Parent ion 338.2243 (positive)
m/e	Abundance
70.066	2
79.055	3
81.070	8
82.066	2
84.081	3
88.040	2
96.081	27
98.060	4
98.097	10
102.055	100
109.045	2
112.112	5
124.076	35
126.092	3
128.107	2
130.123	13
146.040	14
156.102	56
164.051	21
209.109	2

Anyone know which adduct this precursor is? [M+H]+. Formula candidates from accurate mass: C18H28FN3O2 (+1.4 ppm), C15H29F2N3O3 (-2.0 ppm), C15H32FN3O2S (-8.6 ppm), C13H26F3N7 (-9.4 ppm); 17 CHNOPSFCl formulas within 10 ppm. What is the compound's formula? C18H28FN3O2. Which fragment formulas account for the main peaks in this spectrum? 164.051 C9H7FNO+; 156.102 C8H14NO2+; 146.040 C9H5FN+; 124.076 C7H10NO+; 96.081 C6H10N+. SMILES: COCC1CCCN(C(=O)NCC(c2ccc(F)cc2)N(C)C)C1. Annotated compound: N-[2-(dimethylamino)-2-(4-fluorophenyl)ethyl]-3-(methoxymethyl)piperidine-1-carboxamide. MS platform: Bruker timsTOF Pro 2. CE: 40 eV. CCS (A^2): 182.1.
